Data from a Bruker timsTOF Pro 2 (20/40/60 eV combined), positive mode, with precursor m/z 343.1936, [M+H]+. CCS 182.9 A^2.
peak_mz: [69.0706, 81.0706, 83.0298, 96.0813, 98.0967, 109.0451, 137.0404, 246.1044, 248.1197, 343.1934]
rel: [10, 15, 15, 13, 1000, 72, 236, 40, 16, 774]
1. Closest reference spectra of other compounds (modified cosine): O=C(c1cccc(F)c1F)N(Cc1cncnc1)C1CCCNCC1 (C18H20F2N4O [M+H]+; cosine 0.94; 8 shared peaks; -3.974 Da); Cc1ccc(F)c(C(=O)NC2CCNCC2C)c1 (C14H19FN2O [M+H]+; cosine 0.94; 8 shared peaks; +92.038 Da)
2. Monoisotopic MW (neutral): 342.1856
3. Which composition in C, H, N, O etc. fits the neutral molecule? C19H23FN4O
4. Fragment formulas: 246.1044 C13H13FN3O+, 137.0404 C8H6FO+, 109.0451 C7H6F+, 98.0967 C6H12N+
5. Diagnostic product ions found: 109.0451 = fluorobenzyl
6. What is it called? N-(azepan-4-yl)-2-fluoro-5-methyl-N-[(pyrimidin-5-yl)methyl]benzamide
7. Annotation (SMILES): Cc1ccc(F)c(C(=O)N(Cc2cncnc2)C2CCCNCC2)c1
